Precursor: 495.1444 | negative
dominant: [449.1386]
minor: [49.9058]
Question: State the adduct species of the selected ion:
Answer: [M+HCOO]-
Question: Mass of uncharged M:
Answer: 450.1459
Question: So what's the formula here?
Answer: C24H23ClN4O3
Question: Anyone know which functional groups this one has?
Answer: amide; methoxy; nitrile; benzene ring; pyridine; piperidine; aryl chloride
Question: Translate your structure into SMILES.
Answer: N(C(=O)C1CCN(c2c(C#N)cnc3cc(OC)c(OC)cc23)CC1)c1cccc(Cl)c1
Question: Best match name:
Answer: N-(3-CHLOROPHENYL)-1-(3-CYANO-6,7-DIMETHOXYQUINOLIN-4-YL)PIPERIDINE-4-CARBOXAMIDE
Question: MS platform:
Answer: Orbitrap ID-X
Question: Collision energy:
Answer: NCE 15%
